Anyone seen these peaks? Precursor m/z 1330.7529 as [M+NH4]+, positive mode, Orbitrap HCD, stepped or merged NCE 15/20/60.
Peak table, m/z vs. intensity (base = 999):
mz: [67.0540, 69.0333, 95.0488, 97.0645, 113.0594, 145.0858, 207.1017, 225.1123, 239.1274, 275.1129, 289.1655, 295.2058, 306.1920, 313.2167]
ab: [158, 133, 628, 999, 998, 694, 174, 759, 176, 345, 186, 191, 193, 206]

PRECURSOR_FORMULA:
C67H112NO25+
Which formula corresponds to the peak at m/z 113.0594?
C6H9O2+
Which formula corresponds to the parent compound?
C67H108O25
Chemical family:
Lipids and lipid-like molecules > Steroids and steroid derivatives > Steroidal glycosides
What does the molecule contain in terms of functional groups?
ester; ketone; alcohol; methoxy; glycoside; steroid-type tetracycle
Canonical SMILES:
O(C1CC(OC)C(OC2OC(CO)C(O)C(O)C2O)C(C)O1)C1C(C)OC(OC2C(C)OC(OC3C(C)OC(OC4C(C)OC(OC5CCC6(C)C(=CCC7C6CC(OC(=O)C(C)=CC)C6(C)C(C(C)=O)CCC76O)C5)CC4OC)CC3OC)CC2OC)CC1OC
